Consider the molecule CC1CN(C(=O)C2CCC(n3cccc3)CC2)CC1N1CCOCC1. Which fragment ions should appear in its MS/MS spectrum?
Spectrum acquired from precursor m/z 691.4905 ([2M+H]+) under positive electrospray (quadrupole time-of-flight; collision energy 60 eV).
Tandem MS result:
84.081 <17>(C5H10N+)  86.060 <5>(C4H8NO+)  148.113 <11>(C10H14N+)  171.150 <65>(C9H19N2O+)  176.108 <67>(C11H14NO+)  192.140 <30>(C12H18NO+)  259.182 <8>(C16H23N2O+)  279.208 <81>(C16H27N2O2+)  346.250 <100>(C20H32N3O2+)
CCS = 257.9
